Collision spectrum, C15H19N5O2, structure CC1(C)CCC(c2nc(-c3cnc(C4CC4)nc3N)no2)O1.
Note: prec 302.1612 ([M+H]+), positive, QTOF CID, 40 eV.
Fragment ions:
strong (>30%): 161.083 [C8H9N4+]
medium (5-30%): 81.071 [C6H9+] 176.094 [C8H10N5+] 204.089 [C9H10N5O+] 302.162 [C15H20N5O2+]
weak (<5%): 79.055 [C6H7+] 94.041 [C4H4N3+] 144.056 148.062 [C6H6N5+] 177.078 202.073 [C9H8N5O+] 256.156 [C14H18N5+]
